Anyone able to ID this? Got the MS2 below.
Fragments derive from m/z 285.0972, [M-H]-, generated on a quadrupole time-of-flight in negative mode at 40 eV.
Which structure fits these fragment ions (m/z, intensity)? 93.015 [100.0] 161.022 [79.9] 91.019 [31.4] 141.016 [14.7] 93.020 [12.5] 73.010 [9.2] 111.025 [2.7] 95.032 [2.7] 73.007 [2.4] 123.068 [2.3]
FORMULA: C12H13F3N4O
SMILES: Cc1nc(NCc2ccc(OC(F)F)c(F)c2)n(C)n1
